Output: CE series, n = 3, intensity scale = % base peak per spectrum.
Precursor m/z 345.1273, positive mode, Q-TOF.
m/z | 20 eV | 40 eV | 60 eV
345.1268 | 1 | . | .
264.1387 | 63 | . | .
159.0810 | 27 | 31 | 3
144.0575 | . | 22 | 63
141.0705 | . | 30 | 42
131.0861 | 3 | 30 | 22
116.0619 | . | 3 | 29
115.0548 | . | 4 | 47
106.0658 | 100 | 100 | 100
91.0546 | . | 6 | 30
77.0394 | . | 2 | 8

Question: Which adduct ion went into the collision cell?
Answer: [M+H]+
Question: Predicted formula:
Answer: C18H20N2O3S
Question: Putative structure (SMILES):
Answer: Cc1cccc(C2CC2C(=O)Nc2ccc(CS(N)(=O)=O)cc2)c1
Question: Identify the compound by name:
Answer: 2-(3-methylphenyl)-N-[4-(sulfamoylmethyl)phenyl]cyclopropane-1-carboxamide
